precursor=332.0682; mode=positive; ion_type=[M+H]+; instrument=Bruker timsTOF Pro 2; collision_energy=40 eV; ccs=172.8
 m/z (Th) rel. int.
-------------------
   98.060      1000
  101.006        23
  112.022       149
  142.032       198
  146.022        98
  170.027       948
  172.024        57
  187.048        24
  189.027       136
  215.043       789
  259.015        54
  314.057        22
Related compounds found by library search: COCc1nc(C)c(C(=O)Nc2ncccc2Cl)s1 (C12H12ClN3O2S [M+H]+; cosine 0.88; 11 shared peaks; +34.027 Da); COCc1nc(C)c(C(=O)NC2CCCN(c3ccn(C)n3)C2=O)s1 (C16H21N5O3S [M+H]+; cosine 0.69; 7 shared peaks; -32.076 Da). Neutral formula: C13H12F3N3O2S. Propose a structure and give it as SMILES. COCc1nc(C)c(C(=O)Nc2cc(C(F)(F)F)ccn2)s1.
